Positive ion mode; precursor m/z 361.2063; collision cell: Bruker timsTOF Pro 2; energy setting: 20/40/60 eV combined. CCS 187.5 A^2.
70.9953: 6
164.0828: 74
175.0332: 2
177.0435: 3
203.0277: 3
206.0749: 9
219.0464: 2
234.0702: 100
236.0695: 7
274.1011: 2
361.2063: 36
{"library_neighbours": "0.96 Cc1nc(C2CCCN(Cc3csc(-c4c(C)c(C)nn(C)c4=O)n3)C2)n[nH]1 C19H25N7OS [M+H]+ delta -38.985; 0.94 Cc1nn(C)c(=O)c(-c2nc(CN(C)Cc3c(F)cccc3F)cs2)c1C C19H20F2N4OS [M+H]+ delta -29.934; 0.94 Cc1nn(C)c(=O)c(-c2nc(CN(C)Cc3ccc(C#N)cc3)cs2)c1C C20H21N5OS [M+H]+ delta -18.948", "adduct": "[M+H]+", "formula": "C19H28N4OS", "smiles": "Cc1nn(C)c(=O)c(-c2nc(CN(CCC(C)C)C3CC3)cs2)c1C"}
